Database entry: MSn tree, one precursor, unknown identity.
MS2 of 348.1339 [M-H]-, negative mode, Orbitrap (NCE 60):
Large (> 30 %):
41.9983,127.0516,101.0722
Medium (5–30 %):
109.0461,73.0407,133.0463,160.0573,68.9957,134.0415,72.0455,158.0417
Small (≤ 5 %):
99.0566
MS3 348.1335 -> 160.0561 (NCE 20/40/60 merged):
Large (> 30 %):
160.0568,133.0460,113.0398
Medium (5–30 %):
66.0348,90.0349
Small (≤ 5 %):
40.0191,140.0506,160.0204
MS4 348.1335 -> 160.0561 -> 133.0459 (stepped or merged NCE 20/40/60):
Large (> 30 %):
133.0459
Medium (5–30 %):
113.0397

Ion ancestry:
C15H18F4N3O2- -(C5H11F3N2O2)-> C10H7FN- -(CHN)-> C9H6F-
Formula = C15H19F4N3O2
Smiles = CCNC(=O)CNC(=O)C(NCC(F)(F)F)c1ccc(F)cc1C
